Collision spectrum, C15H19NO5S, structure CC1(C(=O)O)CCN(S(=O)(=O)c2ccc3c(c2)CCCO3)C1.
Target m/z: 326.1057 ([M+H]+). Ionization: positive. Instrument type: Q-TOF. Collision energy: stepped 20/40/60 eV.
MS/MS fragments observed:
**high** 105.070 [C8H9+], 133.065 [C9H9O+], 149.060, 197.028 [C9H9O3S+], 280.101 [C14H18NO3S+]
**mid** 77.039 [C6H5+], 79.055 [C6H7+], 82.065 [C5H8N+], 84.081 [C5H10N+], 103.055 [C8H7+], 105.034 [C7H5O+], 112.076 [C6H10NO+], 199.024, 308.095 [C15H18NO4S+], 326.106 [C15H20NO5S+]
**low** 115.055 [C9H7+], 121.065 [C8H9O+], 128.071 [C6H10NO2+]
CCS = 170.8
